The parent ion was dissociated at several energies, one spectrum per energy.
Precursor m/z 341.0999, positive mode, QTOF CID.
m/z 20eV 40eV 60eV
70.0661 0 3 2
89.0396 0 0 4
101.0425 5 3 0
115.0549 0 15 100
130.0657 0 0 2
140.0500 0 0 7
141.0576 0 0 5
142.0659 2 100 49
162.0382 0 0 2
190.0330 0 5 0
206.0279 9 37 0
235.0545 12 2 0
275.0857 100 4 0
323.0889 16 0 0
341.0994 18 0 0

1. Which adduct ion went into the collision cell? [M+H]+
2. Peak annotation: 323.0889 C15H19N2O2S2+, 275.0857 C14H15N2O2S+, 235.0545 C11H11N2O2S+, 206.0279 C10H8NO2S+, 142.0659 C10H8N+
3. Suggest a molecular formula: C15H20N2O3S2
4. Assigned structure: CSCC(C)(O)CNS(=O)(=O)c1cccc2cc(C)cnc12
